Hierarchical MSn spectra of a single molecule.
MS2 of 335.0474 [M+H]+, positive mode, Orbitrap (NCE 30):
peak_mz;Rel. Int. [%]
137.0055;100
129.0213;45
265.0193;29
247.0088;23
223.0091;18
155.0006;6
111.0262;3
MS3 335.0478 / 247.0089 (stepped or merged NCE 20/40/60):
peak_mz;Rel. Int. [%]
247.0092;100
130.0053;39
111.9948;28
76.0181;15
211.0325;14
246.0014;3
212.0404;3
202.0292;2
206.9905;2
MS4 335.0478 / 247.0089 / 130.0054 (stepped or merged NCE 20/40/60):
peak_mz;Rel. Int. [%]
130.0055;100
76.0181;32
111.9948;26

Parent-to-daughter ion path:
C13H12ClN6OS+, minus CH4N4O gives C12H8ClN2S+
MolecularFormula: C13H11ClN6OS. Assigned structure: O=C(CC(c1ccsc1)n1cnnn1)Nc1ccc(Cl)cn1.
